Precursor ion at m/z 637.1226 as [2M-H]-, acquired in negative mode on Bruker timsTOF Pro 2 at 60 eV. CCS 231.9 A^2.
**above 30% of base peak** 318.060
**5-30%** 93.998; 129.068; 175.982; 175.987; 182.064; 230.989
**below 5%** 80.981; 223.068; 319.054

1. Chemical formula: C11H17N3O4S2
2. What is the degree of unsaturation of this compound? 5
3. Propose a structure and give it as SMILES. CNS(=O)(=O)c1ccc(CNC(=O)N2CCOCC2)s1
4. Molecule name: N-{[5-(methylsulfamoyl)thiophen-2-yl]methyl}morpholine-4-carboxamide
